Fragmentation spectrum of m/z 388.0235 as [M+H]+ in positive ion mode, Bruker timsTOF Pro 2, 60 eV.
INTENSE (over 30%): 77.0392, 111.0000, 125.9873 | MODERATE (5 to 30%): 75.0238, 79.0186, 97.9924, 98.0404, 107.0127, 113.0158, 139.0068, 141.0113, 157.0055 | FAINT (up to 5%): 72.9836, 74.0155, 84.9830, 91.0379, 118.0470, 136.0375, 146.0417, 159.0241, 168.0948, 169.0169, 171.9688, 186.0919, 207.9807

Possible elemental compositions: C15H7FN5O5P (-1.7 ppm), C13H13ClF3NO5S (+1.9 ppm), C17H2F5N5O (-4.5 ppm); 188 CHNOPSFCl formulas within 10 ppm. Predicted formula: C13H13ClF3NO5S. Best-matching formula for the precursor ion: C13H14ClF3NO5S+. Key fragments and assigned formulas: 146.0417 C6H6F2NO+, 136.0375 C5H5F3N+, 118.0470 C5H6F2N+, 111.0000 C6H4Cl+. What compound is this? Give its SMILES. COc1ccc(S(=O)(=O)N2CCC(C(=O)O)(C(F)(F)F)C2)cc1Cl.
